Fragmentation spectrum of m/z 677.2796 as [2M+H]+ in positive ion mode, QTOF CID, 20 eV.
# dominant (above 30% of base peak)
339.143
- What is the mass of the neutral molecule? 338.1354
- What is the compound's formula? C16H17F3N4O
- Precursor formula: C32H35F6N8O2+
- Ring/double-bond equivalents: 9
